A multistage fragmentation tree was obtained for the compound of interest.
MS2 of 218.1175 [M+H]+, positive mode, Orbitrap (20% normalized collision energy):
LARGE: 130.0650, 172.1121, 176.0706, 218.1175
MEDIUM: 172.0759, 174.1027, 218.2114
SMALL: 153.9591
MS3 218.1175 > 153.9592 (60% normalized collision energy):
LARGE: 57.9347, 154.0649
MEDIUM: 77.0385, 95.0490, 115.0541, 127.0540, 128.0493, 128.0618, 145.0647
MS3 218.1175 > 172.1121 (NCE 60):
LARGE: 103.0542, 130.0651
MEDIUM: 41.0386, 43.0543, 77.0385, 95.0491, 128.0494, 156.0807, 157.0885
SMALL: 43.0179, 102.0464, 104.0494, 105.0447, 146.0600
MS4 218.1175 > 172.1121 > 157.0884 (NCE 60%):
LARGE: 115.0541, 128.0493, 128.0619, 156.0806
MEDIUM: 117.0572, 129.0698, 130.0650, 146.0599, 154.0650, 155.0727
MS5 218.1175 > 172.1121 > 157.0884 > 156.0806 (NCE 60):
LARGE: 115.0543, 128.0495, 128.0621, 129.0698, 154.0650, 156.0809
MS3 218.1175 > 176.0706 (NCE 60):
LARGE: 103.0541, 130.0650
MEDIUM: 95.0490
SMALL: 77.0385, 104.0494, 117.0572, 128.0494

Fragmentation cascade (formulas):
C13H16NO2+ -(CH2O2)-> C12H14N+ -(CH3)-> C11H11N+ -(H)-> C11H10N+
C13H16NO2+ -(C3H6)-> C10H10NO2+
FORMULA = C13H15NO2
SMILES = OC(=O)Cc1cn(C(C)C)c2ccccc12
